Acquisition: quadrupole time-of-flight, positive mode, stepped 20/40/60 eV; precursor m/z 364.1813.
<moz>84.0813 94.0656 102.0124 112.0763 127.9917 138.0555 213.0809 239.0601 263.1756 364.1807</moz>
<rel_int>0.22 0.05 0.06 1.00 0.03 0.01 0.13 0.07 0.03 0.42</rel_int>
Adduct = [M+H]+
Formula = C17H25N5O2S
Smiles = O=C(Nc1nncs1)C1CCN(C(=O)NCC2CC3CCC2C3)CC1
Name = N1-({bicyclo[2.2.1]heptan-2-yl}methyl)-N4-(1,3,4-thiadiazol-2-yl)piperidine-1,4-dicarboxamide
